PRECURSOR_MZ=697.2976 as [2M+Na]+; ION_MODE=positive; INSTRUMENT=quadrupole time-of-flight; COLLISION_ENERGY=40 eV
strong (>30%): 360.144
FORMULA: C18H19N5O2
